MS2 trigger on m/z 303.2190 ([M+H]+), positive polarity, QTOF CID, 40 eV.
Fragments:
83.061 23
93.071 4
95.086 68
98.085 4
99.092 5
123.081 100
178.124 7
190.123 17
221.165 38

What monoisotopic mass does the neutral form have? 302.2107. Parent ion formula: C17H27N4O+. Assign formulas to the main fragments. 221.165 C13H21N2O+; 123.081 C8H11O+; 95.086 C7H11+. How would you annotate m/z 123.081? C8H11O+. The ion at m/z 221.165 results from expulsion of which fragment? C4H6N2. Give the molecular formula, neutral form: C17H26N4O. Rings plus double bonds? 7. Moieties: amide; tertiary amine; piperazine; imidazole. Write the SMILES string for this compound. CN1CCN(C(=O)C2=CCCCCC2)CC1c1nccn1C.
